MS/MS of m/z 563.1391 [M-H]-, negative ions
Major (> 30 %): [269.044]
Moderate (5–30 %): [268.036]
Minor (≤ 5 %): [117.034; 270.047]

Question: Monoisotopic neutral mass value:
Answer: 564.1479
Question: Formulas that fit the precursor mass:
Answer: C29H32ClF2O3PS (-0.5 ppm), C23H31ClF6N2OS2 (-1.2 ppm), C26H28O14 (-2.7 ppm), C31H21FN4O6 (+3.3 ppm); 382 CHNOPSFCl formulas within 5 ppm
Question: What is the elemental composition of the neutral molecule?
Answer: C26H28O14
Question: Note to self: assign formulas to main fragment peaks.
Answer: 269.044 C15H9O5-; 268.036 C15H8O5-
Question: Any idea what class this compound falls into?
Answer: Flavonoids / Flavonoid glycosides
Question: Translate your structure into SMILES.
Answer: O=c1cc(-c2ccc(O)cc2)oc2cc(OC3OC(CO)C(O)C(O)C3OC3OCC(O)(CO)C3O)cc(O)c12
Question: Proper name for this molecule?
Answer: apiin
Question: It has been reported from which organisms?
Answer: Petroselinum crispum, Linum salsoloides and others
Question: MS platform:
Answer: Orbitrap ID-X
Question: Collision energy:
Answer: NCE 60%
